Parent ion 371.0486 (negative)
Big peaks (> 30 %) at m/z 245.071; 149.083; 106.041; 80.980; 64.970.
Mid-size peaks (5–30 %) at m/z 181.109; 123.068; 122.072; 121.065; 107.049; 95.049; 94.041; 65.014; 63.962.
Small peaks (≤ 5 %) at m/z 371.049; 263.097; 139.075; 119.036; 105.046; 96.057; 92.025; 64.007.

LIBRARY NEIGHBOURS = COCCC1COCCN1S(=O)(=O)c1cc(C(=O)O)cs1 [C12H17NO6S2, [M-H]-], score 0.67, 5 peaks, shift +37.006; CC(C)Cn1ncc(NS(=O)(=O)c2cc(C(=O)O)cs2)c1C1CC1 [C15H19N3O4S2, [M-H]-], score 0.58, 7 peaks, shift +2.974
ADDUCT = [M-H]-
CANDIDATE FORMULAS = C13H16N4O5S2 (-0.9 ppm), C10H20ClF2O8P (+1.7 ppm), C15H14ClF5O3 (+1.9 ppm), C13H11ClF2N6O3 (+2.6 ppm), C12H19F2N2O3PS2 (+4.3 ppm); 91 CHNOPSFCl formulas within 5 ppm
FORMULA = C13H16N4O5S2
FRAGMENTS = 245.071 C8H13N4O3S-; 149.083 C7H9N4-; 80.980 C4HS-
RDBE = 8
SMILES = COCCn1nnc2c1CCN(S(=O)(=O)c1cc(C(=O)O)cs1)C2
INSTRUMENT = Orbitrap ID-X, MSn scans merged into one pseudo-MS2
COLLISION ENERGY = merged NCE 20/30/40/60
